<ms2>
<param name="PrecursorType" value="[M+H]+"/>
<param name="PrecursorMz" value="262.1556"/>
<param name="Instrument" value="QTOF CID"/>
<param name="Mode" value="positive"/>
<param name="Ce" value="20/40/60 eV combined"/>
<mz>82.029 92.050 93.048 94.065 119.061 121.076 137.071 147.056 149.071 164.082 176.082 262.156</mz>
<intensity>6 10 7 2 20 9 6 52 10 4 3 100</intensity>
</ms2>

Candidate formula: C14H19N3O2. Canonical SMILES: O=C(NCC1CCCOC1)c1cnc(C2CC2)nc1.
